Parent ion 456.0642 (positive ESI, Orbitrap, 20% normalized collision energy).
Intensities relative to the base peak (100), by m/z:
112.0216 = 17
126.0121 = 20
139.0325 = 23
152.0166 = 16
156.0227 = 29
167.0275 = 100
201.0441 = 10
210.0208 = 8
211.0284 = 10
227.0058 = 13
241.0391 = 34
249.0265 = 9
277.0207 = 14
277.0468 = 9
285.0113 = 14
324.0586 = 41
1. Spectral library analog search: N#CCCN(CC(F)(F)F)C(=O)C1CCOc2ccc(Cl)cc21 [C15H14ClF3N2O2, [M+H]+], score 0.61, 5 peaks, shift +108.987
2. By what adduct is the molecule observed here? [M+H]+
3. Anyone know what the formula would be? C16H17N5O7S2
4. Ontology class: Beta lactams
5. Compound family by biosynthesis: Amino acids and Peptides; β-lactams; Cephalosporins
6. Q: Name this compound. cefotaxime
7. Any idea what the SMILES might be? CON=C(C(=O)NC1C(=O)N2C(C(=O)O)=C(COC(C)=O)CSC12)c1csc(N)n1
8. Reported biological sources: Melodinus khasianus, Melodinus cochinchinensis
